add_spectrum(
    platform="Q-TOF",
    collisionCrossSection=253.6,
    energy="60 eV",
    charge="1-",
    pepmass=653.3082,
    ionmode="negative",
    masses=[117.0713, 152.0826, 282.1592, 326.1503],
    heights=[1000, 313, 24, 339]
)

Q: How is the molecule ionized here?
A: [2M-H]-
Q: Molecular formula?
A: C18H21N3O3
Q: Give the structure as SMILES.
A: Cc1nn(C)c(C)c1C(=O)N1CC(C(=O)O)C(c2ccccc2)C1
